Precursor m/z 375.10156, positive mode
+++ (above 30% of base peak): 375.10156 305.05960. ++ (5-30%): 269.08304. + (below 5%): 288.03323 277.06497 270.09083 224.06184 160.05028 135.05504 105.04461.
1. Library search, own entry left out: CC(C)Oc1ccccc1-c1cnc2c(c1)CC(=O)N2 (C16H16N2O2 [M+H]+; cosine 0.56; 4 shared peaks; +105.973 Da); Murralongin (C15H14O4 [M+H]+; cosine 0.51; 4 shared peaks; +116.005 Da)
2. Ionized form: [M+H]+
3. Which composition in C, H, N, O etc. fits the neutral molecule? C18H16ClFN4O2
4. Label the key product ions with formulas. 305.05960 C14H11ClFN4O+; 269.08304 C14H10FN4O+; 160.05028 C8H6N3O+
5. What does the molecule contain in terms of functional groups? aniline nitrogen; benzene ring; pyrimidine; aryl fluoride; aryl chloride
6. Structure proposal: Nc1cc2c(Nc3ccc(F)c(Cl)c3)ncnc2cc1OC1CCOC1
7. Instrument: Orbitrap ID-X, MSn scans merged into one pseudo-MS2
8. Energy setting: merged NCE 20/40/45/60
